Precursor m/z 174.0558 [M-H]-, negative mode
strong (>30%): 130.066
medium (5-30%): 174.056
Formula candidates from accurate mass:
C10H9NO2 (-1.4 ppm), C5H10ClN5 (+3.4 ppm)
From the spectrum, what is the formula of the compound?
C10H9NO2
Formula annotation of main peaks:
130.066 C9H8N-
What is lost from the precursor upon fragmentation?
CO2 (carbon dioxide) to 130.066
2D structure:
Cc1cccc2[nH]cc(C(=O)O)c12
Instrument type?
Orbitrap ID-X
Collision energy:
15% (normalized)
